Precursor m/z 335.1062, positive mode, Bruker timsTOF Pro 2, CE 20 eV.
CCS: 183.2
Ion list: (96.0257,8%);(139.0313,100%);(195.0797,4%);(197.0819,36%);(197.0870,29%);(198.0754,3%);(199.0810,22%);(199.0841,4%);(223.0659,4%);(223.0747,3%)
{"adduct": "[M+H]+", "neutral_mass": "334.0997", "precursor_ion": "C16H17ClFN4O+", "fragments": "139.0313 C8H8Cl+; 96.0257 C5H3FN+", "formula": "C16H16ClFN4O", "rdbe": "10", "groups": "aniline nitrogen, urea, benzene ring, pyridine, piperazine, aryl fluoride, aryl chloride", "smiles": "c1ccc(N2CCN(C(=O)Nc3ccncc3F)CC2)cc1Cl", "name": "4-(3-chlorophenyl)-N-(3-fluoropyridin-4-yl)piperazine-1-carboxamide"}
